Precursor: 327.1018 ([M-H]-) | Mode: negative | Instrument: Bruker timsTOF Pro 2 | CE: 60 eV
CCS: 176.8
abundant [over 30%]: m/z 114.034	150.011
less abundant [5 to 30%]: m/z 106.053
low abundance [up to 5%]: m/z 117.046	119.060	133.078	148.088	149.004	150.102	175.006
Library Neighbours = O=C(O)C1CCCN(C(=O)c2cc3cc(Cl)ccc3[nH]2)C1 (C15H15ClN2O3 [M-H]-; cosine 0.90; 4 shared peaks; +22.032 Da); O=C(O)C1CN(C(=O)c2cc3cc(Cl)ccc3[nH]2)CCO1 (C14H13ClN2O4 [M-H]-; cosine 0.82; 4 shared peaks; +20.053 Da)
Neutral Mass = 328.1091
Candidate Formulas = C17H17ClN4O (0.0 ppm), C9H21ClN6O3S (+1.9 ppm), C12H23ClFN2O3P (-8.6 ppm); 68 CHNOPSFCl formulas within 10 ppm
Formula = C17H17ClN4O
Smiles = O=C(c1cc2cc(Cl)ccc2[nH]1)N1CCCCC1c1ncc[nH]1
